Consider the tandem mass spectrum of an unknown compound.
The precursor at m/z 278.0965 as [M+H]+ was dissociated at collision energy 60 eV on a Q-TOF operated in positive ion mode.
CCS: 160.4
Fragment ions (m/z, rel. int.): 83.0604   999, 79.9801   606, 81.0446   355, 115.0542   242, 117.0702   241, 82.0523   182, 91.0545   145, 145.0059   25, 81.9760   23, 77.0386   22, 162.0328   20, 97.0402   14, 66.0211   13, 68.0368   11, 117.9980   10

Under [M+H]+, neutral M equals 278.0965 - 1.0073 = 277.0892 Da.
Candidates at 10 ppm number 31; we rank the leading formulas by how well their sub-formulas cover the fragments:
C13H15N3O2S +2.6 ppm, 100%
C10H16FN3O3S -1.5 ppm, 92%
C10H19N3O2S2 -9.5 ppm, 83%
C8H10F3N7O -2.4 ppm, 78%
C11H9F2N7 +1.7 ppm, 77%
Record: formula C13H15N3O2S; mass accuracy +2.6 ppm; RDBE 8; chosen by fragment support.
Which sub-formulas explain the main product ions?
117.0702 C9H9+, loss of C4H7N3O2S
115.0542 C9H7+, loss of C4H9N3O2S
83.0604 C4H7N2+, loss of C9H9NO2S
81.0446 C4H5N2+, loss of C9H11NO2S
79.9801 H2NO2S+, loss of C13H14N2
It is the C13H15N3O2S compound drawn as Cn1cc(S(=O)(=O)NC2CCc3ccccc32)cn1.
Closely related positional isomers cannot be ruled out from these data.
